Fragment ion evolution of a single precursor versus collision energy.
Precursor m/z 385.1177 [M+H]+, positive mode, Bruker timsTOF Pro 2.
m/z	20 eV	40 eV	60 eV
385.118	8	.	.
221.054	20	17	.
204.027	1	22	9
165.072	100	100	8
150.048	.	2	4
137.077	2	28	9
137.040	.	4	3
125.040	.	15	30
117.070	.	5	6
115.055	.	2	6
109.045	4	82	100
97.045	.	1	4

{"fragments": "221.054 C8H8F3N2O2+; 137.077 C9H10F+; 125.040 C7H6FO+; 109.045 C7H6F+", "formula": "C18H16F4N2O3", "name": "N-(7-fluoro-2,3,4,5-tetrahydro-1-benzoxepin-5-yl)-6-(2,2,2-trifluoroethoxy)pyridine-3-carboxamide", "smiles": "O=C(NC1CCCOc2ccc(F)cc21)c1ccc(OCC(F)(F)F)nc1"}
